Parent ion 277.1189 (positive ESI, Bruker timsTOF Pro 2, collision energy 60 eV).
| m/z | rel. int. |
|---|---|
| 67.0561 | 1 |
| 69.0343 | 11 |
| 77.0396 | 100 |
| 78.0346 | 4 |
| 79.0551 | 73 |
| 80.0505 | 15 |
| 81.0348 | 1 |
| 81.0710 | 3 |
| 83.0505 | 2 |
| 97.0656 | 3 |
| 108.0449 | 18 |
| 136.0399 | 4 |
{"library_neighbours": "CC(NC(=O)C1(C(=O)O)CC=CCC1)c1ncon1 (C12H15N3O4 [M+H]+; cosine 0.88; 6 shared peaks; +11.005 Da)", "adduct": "[M+H]+", "candidate_formulas": "C14H16N2O4 (+2.2 ppm), C12H21O5P (-3.8 ppm), C13H21ClO4 (-4.4 ppm), C8H18F2N2O6 (-6.0 ppm); 25 CHNOPSFCl formulas within 10 ppm", "formula": "C14H16N2O4", "fragments": "108.0449 C6H6NO+, 79.0551 C6H7+, 77.0396 C6H5+", "smiles": "O=C(NC1CC(C(=O)O)C2CC12)c1ncoc1C1CC1"}
